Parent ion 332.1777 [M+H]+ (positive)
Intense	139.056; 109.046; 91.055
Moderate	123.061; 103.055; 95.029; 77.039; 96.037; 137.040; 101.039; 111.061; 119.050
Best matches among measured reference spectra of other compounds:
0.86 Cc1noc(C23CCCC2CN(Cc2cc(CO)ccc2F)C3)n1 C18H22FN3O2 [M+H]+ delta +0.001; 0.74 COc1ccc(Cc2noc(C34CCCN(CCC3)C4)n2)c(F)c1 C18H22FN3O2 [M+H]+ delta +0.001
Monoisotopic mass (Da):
331.1696
Candidate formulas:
C11H22FN9S (+0.4 ppm), C15H23F2N3O3 (-1.0 ppm), C18H22FN3O2 (+2.5 ppm), C13H28F2NO4P (-6.0 ppm), C14H28ClF2NO3 (-6.5 ppm); 38 CHNOPSFCl formulas within 10 ppm
Molecular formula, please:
C18H22FN3O2
Give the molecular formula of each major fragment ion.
139.056 C8H8FO+, 137.040 C8H6FO+, 123.061 C8H8F+, 109.046 C7H6F+, 96.037 C6H5F+, 95.029 C6H4F+, 91.055 C7H7+, 77.039 C6H5+
Structurally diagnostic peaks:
109.046 = fluorobenzyl; 91.055 = benzyl/tropylium; 77.039 = phenyl
2D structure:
Cc1nnc(C23CCCC2CN(Cc2cc(CO)ccc2F)C3)o1
Instrument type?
Bruker timsTOF Pro 2
Which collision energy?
60 eV
CCS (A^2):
179.7
